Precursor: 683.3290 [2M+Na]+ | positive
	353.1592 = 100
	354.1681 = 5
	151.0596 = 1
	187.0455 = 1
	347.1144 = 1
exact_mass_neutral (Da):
330.1692
Determine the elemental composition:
C17H22N4O3
Parent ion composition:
C34H44N8NaO6+
Instrument:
Bruker timsTOF Pro 2
Which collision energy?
40 eV
Collision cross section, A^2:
263.7
